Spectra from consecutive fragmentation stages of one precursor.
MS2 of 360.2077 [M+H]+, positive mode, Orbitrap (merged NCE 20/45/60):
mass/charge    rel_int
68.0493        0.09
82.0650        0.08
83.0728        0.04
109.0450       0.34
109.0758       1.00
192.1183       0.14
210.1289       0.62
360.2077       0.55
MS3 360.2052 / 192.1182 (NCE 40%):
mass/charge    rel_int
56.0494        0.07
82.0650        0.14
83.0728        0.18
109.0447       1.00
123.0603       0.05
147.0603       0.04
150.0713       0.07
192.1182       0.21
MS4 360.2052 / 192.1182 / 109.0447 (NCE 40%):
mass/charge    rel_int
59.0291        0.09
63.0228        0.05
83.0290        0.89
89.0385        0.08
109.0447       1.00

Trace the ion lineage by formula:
C20H27FN3O2+, minus C8H12N2O2 gives C12H15FN+, minus C5H9N gives C7H6F+
Question: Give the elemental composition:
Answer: C20H26FN3O2
Question: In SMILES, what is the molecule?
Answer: Cc1n[nH]c(C)c1CCC(=O)N1CCC(CO)(Cc2ccc(F)cc2)C1
